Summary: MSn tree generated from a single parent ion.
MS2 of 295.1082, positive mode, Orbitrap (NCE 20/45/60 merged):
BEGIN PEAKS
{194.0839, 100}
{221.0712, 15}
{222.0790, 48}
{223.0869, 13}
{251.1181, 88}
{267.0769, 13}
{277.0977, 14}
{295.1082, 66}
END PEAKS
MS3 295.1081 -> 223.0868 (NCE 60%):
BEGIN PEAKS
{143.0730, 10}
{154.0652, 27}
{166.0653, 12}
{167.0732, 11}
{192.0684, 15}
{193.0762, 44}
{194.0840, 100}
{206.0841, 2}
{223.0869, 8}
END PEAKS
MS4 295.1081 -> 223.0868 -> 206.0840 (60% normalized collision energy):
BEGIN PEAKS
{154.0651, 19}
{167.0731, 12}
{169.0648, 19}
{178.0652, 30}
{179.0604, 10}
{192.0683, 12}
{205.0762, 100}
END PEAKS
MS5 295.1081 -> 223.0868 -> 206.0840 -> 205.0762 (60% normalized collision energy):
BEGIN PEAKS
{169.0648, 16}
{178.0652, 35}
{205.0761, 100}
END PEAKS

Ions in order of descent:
C17H15N2O3+ -(C3H4O2)-> C14H11N2O+ -(HO)-> C14H10N2+ -(H)-> C14H9N2+
Q: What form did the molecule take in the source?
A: [M+H]+
Q: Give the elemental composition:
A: C17H14N2O3
Q: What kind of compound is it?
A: Quinolines and derivatives / Quinoline carboxylic acids
Q: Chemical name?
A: Rosoxacin
Q: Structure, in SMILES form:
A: CCn1cc(C(=O)O)c(=O)c2ccc(-c3ccncc3)cc21
